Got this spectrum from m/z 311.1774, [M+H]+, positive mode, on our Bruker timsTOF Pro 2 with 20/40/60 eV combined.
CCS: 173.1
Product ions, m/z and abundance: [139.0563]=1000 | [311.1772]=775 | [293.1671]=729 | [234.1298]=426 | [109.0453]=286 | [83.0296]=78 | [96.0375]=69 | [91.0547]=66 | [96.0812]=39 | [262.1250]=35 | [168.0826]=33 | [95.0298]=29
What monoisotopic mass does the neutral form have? 310.1693. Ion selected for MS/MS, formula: C16H24FN2O3+. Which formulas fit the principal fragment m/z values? 293.1671 C16H22FN2O2+, 234.1298 C14H17FNO+, 139.0563 C8H8FO+, 109.0453 C7H6F+, 96.0812 C6H10N+, 96.0375 C6H5F+, 91.0547 C7H7+, 83.0296 C5H4F+. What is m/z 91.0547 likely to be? C7H7+. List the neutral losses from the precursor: H2O (water) to 293.1671. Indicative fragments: 109.0453 = fluorobenzyl, 91.0547 = benzyl/tropylium. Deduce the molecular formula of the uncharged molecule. C16H23FN2O3. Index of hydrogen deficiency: 6. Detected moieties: amide; alcohol; methoxy; tertiary amine; benzene ring; piperidine; aryl fluoride. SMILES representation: CNC(=O)CC1(O)CCCN(Cc2cc(F)cc(OC)c2)C1.
